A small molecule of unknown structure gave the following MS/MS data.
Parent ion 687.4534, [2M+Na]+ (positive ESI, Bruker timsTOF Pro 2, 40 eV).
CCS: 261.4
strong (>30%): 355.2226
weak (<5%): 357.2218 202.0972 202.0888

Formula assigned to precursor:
C34H56N12NaO2+
Q: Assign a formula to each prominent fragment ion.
355.2226 C17H28N6NaO+
Best-fit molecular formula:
C17H28N6O
Give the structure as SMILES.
CCCN(Cc1cnn(C)c1)C(=O)NC(C)Cn1nc(C)cc1C
